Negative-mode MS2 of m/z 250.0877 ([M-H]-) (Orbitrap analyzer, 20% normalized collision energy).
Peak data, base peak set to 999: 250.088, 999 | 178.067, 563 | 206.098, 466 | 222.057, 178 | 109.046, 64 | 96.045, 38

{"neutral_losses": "C2H4 (ethylene) to 222.057, CO2 (carbon dioxide) to 206.098", "formula": "C13H14FNO3", "groups": "carboxylic acid; amide; benzene ring; aryl fluoride", "smiles": "Cc1cc(F)cc(C(=O)NC2(C(=O)O)CCC2)c1"}
